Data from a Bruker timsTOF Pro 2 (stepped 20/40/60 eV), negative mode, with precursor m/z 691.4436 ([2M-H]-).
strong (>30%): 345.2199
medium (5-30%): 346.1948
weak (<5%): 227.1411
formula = C20H30N2O3
precursor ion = C40H59N4O6-
groups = carboxylic acid; amide; tertiary amine; benzene ring; piperidine
smiles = Cc1ccccc1CCNC(=O)C(C)N1CCCC(CCC(=O)O)C1
